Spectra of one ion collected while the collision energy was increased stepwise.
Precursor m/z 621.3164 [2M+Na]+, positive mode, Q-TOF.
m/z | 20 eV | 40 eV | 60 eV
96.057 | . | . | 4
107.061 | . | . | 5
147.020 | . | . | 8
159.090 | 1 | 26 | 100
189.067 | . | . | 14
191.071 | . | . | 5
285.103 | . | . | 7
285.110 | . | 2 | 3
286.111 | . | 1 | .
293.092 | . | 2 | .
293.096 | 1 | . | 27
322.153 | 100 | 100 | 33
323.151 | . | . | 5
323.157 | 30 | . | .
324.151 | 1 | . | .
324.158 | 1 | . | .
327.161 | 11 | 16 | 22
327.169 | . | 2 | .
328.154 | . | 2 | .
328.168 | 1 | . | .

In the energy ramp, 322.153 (C17H21N3NaO2+) starts as the base peak and 159.090 (C8H12N2Na+) ends as it.
Question: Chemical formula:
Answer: C17H21N3O2
Question: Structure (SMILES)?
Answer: Cc1ccc(CN(C)C(=O)NC2CCCc3occc32)nc1
Question: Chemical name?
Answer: 1-methyl-1-[(5-methylpyridin-2-yl)methyl]-3-(4,5,6,7-tetrahydro-1-benzofuran-4-yl)urea
